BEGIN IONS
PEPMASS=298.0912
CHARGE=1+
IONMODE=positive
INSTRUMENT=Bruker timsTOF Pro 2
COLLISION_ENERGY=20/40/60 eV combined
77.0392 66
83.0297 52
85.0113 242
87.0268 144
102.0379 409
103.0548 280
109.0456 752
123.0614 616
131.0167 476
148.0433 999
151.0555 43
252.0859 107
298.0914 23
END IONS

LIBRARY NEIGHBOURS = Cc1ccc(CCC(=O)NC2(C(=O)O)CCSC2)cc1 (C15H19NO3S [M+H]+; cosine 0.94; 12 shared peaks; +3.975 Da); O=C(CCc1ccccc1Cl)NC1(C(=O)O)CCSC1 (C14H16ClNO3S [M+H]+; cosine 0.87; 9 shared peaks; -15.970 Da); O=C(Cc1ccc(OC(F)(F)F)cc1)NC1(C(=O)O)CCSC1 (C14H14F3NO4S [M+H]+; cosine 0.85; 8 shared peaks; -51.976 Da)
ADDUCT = [M+H]+
FORMULA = C14H16FNO3S
FRAGMENTS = 252.0859 C13H15FNOS+; 151.0555 C9H8FO+; 148.0433 C5H10NO2S+; 123.0614 C8H8F+; 109.0456 C7H6F+; 102.0379 C4H8NS+; 87.0268 C4H7S+
NEUTRAL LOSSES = CH2O2 (formic acid (or H2O + CO)) to 252.0859
SMILES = O=C(CCc1ccc(F)cc1)NC1(C(=O)O)CCSC1
